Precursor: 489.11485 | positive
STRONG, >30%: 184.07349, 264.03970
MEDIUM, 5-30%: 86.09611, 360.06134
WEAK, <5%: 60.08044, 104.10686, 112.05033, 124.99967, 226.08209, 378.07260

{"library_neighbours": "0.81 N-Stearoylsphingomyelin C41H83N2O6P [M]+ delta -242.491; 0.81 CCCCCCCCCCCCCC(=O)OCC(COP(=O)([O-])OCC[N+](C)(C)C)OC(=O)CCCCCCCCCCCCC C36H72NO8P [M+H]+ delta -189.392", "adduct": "[M]+", "formula": "C14H27N4O11P2+", "fragments": "264.03970 C5H16NO7P2+; 184.07349 C5H15NO4P+; 86.09611 C5H12N+", "diagnostic_ions": "184.07349 = phosphocholine head group, 60.08044 = protonated trimethylamine", "class": "Nucleosides, nucleotides, and analogues > Pyrimidine nucleotides > Pyrimidine ribonucleotides", "smiles": "C[N+](C)(C)CCOP(=O)(O)OP(=O)(O)OCC1OC(n2ccc(N)nc2=O)C(O)C1O", "name": "CDP-choline", "instrument": "Orbitrap ID-X", "collision_energy": "NCE 20/30/60 merged"}
